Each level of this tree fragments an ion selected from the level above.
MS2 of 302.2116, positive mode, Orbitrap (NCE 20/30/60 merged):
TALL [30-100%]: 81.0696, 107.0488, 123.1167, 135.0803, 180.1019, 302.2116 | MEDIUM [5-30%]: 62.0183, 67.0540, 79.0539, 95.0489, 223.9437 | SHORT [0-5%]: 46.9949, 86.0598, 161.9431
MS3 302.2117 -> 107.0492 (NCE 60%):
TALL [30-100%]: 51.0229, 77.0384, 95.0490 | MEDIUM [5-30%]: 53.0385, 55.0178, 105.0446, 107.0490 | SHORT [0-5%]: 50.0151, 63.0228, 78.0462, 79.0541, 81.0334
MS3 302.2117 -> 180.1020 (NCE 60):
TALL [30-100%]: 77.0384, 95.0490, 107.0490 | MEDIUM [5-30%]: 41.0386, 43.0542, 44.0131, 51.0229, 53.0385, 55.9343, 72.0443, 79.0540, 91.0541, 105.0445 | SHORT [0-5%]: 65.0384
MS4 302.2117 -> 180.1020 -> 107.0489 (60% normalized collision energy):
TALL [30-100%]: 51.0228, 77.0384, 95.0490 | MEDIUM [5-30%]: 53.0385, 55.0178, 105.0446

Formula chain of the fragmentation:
C19H28NO2+ -(C12H21NO)-> C7H7O+
C19H28NO2+ -(C9H14)-> C10H14NO2+ -(C3H7NO)-> C7H7O+
PRECURSOR_TYPE:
[M+H]+
Give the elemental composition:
C19H27NO2
Inferred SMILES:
CCC(Oc1ccccc1)C(=O)NC(C)C1CC2CCC1C2
